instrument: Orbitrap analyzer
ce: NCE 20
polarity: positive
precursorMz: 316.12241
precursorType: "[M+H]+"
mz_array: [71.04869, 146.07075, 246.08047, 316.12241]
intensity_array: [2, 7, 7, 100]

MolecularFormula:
C15H17N5OS
Report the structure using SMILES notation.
Cc1cc(-c2nn3c(C)nnc3s2)ccc1NC(=O)C(C)C
